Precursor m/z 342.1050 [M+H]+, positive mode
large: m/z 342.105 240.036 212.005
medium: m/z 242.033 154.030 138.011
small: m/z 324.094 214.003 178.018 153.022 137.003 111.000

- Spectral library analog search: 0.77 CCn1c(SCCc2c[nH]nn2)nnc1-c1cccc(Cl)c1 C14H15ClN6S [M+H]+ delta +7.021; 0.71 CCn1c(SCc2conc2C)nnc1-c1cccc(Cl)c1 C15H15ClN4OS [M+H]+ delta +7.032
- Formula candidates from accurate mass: C9H15F3N7O2P (+0.1 ppm), C10H17F2N5O4S (+2.3 ppm), C15H20ClN3O2S (+3.7 ppm), C13H22ClFNO4P (+5.3 ppm), C9H20Cl2F3N5O (-5.8 ppm); 79 CHNOPSFCl formulas within 10 ppm
- Chemical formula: C15H20ClN3O2S
- Predicted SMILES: CCn1c(SCC(C)(CO)CO)nnc1-c1cccc(Cl)c1
- Which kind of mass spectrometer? Bruker timsTOF Pro 2
- CE: 20/40/60 eV combined
